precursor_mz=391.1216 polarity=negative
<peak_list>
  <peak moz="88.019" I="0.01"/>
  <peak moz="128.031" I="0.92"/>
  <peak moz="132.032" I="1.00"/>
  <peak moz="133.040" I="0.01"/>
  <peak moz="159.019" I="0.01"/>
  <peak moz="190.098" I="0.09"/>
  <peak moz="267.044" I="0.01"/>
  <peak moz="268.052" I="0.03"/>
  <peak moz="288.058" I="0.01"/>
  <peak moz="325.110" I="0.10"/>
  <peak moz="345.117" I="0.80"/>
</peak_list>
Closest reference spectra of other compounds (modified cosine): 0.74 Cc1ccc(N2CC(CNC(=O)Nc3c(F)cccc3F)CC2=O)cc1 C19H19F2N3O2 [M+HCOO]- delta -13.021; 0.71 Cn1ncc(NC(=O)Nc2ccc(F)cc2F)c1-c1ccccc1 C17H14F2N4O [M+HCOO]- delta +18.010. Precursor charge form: [M+HCOO]-. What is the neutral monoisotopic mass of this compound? 346.1241. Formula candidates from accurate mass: C14H29Cl2O3P (+0.8 ppm), C17H24F2OS2 (-0.8 ppm), C17H16F2N4O2 (-2.1 ppm), C11H24ClFN4O3S (-2.2 ppm), C8H18F3N8O2P (-2.4 ppm); 45 CHNOPSFCl formulas within 5 ppm. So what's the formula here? C17H16F2N4O2. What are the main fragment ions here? 345.117 C17H15F2N4O2-, 132.032 C7H4N2O-, 128.031 C6H4F2N-. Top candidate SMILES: CN(C)Cc1noc2ccc(NC(=O)Nc3c(F)cccc3F)cc12. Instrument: Orbitrap ID-X. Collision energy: stepped or merged NCE 15/20/60.
